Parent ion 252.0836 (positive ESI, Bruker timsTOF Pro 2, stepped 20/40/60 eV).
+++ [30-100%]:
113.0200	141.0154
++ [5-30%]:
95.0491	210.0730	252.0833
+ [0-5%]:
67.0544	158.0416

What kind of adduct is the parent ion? [M+H-CH3OH]+. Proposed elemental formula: C14H15F2NO3. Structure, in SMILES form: COC(=O)CC(NC(=O)c1ccc(F)cc1F)C1CC1.
